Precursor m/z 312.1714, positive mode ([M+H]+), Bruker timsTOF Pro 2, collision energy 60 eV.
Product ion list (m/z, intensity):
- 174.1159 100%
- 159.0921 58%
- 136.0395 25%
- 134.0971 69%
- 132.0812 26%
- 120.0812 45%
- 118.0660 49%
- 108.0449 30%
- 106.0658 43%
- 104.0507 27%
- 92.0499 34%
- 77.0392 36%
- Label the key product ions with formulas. 174.1159 C11H14N2+, 159.0921 C10H11N2+, 134.0971 C9H12N+, 120.0812 C8H10N+, 118.0660 C8H8N+, 106.0658 C7H8N+, 92.0499 C6H6N+, 77.0392 C6H5+
- Loss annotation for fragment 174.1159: C7H8NO2
- What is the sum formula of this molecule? C18H21N3O2
- Best-matching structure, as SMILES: N1(Cc2ncccc2C(=O)O)CCN(c2ccccc2)C(C)C1
